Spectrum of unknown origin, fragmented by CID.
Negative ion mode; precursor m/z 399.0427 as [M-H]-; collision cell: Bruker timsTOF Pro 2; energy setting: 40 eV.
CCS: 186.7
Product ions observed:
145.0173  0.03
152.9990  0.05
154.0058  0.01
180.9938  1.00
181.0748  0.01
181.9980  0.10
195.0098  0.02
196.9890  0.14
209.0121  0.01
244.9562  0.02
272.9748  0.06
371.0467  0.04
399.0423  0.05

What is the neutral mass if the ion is [M-H]-? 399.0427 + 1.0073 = 400.0500 Da.
261 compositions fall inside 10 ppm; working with C16H17ClN2O6S (+1.0 ppm; RDBE 9).
The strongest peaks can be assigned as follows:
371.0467 C15H16ClN2O5S-, loss of carbon monoxide (CO)
272.9748 C9H6ClN2O4S-, loss of C7H10O2
Assign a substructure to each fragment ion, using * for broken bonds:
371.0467 *CCN(Cc1ccco1)S(=O)(=O)c1cc2c(cc1Cl)NC(=O)CO2
This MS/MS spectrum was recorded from COCCN(Cc1ccco1)S(=O)(=O)c1cc2c(cc1Cl)NC(=O)CO2, which has the formula C16H17ClN2O6S.
